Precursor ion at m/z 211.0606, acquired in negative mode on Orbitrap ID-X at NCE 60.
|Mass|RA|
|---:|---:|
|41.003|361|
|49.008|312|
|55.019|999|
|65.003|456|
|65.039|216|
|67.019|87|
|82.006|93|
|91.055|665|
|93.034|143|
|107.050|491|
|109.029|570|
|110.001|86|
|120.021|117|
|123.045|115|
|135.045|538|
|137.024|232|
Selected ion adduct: [M-H]-
What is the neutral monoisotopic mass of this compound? 212.0685
Give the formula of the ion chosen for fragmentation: C10H11O5-
What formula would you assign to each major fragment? 109.029 C6H5O2-; 91.055 C7H7-; 55.019 C3H3O-
Note: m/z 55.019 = C3H3O-
Interpret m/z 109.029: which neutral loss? C4H6O3
Best-fit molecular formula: C10H12O5
What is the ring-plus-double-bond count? 5
Structural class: Pyranones and derivatives
Substructures: carboxylic acid; methoxy
Deduced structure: COc1cc(C(C)CC(=O)O)oc(=O)c1
